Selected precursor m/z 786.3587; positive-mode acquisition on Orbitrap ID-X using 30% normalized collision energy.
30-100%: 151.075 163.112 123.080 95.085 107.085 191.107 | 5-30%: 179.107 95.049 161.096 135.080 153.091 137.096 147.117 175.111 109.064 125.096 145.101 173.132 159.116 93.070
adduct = [M+H]+
formula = C43H51N3O11
rdbe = 20
class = Phenylpropanoids and polyketides / Macrolactams
smiles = COC1C=COC2(C)Oc3c(C)c(O)c4c(O)c(c5c(nc6cc(C)ccn65)c4c3C2=O)NC(=O)C(C)=CC=CC(C)C(O)C(C)C(O)C(C)C(OC(C)=O)C1C
name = Rifaximin
